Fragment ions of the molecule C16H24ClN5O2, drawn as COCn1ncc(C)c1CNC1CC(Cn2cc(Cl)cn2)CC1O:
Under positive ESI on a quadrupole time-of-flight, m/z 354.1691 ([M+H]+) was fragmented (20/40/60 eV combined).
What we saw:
(322.1432 100)[C15H21ClN5O+] (228.0901 62)[C10H15ClN3O+] (199.0635 11)[C9H12ClN2O+] (139.0869 37)[C7H11N2O+] (126.0918 30)[C7H12NO+]
(109.0763 92)[C6H9N2+] (95.0608 49)[C5H7N2+] (79.0546 10)[C6H7+]
CCS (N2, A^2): 179.6
